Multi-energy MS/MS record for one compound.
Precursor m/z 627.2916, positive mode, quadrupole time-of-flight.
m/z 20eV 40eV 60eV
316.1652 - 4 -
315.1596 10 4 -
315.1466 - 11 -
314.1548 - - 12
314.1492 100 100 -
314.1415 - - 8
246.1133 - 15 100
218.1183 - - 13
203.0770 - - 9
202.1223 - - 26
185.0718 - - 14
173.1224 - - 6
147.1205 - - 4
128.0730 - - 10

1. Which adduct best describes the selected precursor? [2M+H]+
2. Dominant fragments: 314.1492 C17H20N3O3+, 128.0730 C6H10NO2+
3. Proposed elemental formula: C17H19N3O3
4. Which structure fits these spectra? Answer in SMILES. O=C(O)C1CCCCN1C(=O)c1ccc(Cn2ccnc2)cc1
